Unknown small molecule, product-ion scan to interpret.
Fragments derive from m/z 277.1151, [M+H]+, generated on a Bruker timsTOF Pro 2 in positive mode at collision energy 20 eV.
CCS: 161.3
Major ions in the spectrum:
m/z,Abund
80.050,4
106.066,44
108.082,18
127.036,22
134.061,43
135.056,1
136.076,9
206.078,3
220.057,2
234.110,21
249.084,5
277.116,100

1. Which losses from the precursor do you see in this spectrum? C2H4 (ethylene) to 249.084
2. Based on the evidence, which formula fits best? C15H14F2N2O
3. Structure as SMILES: O=C(NCc1cc(F)cc(F)c1)c1[nH]ccc1C1CC1
